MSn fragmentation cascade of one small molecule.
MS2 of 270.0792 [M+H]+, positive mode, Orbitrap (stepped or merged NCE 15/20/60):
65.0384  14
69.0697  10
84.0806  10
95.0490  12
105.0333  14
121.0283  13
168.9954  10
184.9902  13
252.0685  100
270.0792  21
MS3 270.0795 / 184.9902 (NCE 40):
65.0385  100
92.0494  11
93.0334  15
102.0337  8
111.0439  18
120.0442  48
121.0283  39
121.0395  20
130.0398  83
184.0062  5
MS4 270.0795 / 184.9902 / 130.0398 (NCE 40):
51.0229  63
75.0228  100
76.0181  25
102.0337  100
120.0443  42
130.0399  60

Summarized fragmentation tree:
C12H16NO4S+, minus C5H11N gives C7H5O4S+
1. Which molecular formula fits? C12H15NO4S
2. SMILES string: O=C(O)c1ccccc1S(=O)(=O)N1CCCCC1
